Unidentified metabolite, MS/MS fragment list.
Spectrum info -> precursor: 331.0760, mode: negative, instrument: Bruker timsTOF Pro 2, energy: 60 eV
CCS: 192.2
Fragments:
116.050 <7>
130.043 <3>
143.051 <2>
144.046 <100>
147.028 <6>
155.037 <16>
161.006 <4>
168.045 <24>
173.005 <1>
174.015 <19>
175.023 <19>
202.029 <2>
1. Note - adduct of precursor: [M-H]-
2. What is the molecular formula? C16H16N2O4S
3. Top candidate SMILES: OC(=O)C(C)Oc1cccc(C=Cc2ncc(C(=O)NC)s2)c1
4. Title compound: 2-(3-{2-[5-(methylcarbamoyl)-1,3-thiazol-2-yl]ethenyl}phenoxy)propanoic acid
